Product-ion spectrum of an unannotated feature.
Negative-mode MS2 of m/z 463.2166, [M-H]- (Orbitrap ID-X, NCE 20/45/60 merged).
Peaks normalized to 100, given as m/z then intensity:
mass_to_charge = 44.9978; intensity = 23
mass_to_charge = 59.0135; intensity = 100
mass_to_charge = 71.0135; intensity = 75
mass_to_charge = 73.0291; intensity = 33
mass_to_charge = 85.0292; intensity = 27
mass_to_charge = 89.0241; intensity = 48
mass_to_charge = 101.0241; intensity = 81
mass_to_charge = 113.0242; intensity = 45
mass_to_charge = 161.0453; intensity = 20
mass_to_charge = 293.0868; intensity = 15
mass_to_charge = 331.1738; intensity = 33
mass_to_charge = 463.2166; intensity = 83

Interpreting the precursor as [M-H]- gives M = 463.2166 + 1.0073, i.e. 464.2239 Da.
How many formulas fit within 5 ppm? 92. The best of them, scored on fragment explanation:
C22H37FO7S -1.1 ppm, 100%
C18H28N10O5 -1.2 ppm, 100%
C20H31F3N4O5 -1.7 ppm, 100%
C17H32N6O9 +1.7 ppm, 100%
C21H36O11 -4.1 ppm, 100%
Rather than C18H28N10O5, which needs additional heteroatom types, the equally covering C21H36O11 is selected (-4.1 ppm, RDBE 4).
Peak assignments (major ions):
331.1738 C16H27O7-, loss of an anhydropentose (C5H8O4)
113.0242 C5H5O3-, loss of C16H30O8; hexuronic-acid or hexose ring fragment
101.0241 C4H5O3-, loss of C17H30O8
89.0241 C3H5O3-, loss of C18H30O8
85.0292 C4H5O2-, loss of C17H30O9
73.0291 C3H5O2-, loss of C18H30O9
71.0135 C3H3O2-, loss of C18H32O9
59.0135 C2H3O2-, loss of C19H32O9; acetate or sugar cross-ring ion
44.9978 CHO2-, loss of C20H34O9
Substructures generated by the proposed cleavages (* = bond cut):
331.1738 *OCC1OC(OC2CC3(C)CCC2C(C)(C)O3)C(O)C(O)C1O
101.0241 *C1OCC(*)(O)C1O
73.0291 *CC(*)(O)CO
71.0135 *CC(*)(O)CO
This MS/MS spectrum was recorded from CC12CCC(C(OC3OC(COC4OCC(O)(CO)C4O)C(O)C(O)C3O)C1)C(C)(C)O2, which has the formula C21H36O11.
Class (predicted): Carbohydrates and carbohydrate conjugates
